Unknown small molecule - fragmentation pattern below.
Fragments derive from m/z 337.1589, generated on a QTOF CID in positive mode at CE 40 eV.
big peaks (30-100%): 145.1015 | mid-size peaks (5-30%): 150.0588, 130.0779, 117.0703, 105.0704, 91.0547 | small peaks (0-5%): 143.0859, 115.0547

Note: [M+H]+ assumed; M = 337.1589 - 1.0073 = 336.1516 Da.
Q: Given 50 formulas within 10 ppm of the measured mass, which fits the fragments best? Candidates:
C17H22ClFN4 -0.2 ppm, 100%
C17H24N2O3S +2.6 ppm, 100%
C18H17FN6 +5.2 ppm, 100%
Coverage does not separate C17H24N2O3S from C18H17FN6; the formula is C17H24N2O3S (+2.6 ppm, RDBE 7).
Fragment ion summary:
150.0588 C5H12NO2S+, loss of C12H13NO
145.1015 C11H13+, loss of C6H12N2O3S
130.0779 C10H10+, loss of C7H15N2O3S
117.0703 C9H9+, loss of C8H16N2O3S
91.0547 C7H7+, loss of C10H18N2O3S; benzyl/tropylium
The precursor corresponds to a C17H24N2O3S species with structure CC1CS(=O)(=O)CCN1C(=O)NC1CCCCc2ccccc21.
